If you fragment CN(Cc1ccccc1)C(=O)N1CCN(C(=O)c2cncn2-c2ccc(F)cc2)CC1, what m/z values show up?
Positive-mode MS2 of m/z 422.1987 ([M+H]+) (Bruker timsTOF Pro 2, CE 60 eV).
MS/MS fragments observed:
[65.039, 2], [91.055, 100] = C7H7+, [107.030, 2], [134.041, 44], [161.051, 14] = C9H6FN2+, [189.047, 51] = C10H6FN2O+, [218.074, 3] = C11H9FN3O+
CCS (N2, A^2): 193.6
